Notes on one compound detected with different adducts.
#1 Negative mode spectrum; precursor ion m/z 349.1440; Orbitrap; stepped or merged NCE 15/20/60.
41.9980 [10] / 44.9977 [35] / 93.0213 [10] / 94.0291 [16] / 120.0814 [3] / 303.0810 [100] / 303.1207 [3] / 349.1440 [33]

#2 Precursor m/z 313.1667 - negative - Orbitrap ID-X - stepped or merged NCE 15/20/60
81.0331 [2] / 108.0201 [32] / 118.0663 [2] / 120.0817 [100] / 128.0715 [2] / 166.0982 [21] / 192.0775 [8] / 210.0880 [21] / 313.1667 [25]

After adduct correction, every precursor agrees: 314.1746 from 349.1440 as [M+Cl]-; 314.1740 from 313.1667 as [M-H]-.
- Composition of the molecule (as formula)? C17H22N4O2
- Major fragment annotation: from the [M+Cl]- precursor, 120.0814 C8H10N-; 93.0213 C3HN4-; 41.9980 CNO-
- 2D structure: Cc1ccc(NC(=O)Nc2cnn(C3CCOCC3)c2)cc1C
